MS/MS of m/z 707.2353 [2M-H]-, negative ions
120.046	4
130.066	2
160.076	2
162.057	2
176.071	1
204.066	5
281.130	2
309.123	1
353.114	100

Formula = C19H18N2O5
Fragments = 353.114 C19H17N2O5-; 204.066 C11H10NO3-; 120.046 C7H6NO-
Rdbe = 12
Smiles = CC1Oc2ccccc2N(CC(=O)NCc2cccc(C(=O)O)c2)C1=O
Instrument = Bruker timsTOF Pro 2
Collision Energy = stepped 20/40/60 eV
Ccs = 253.2
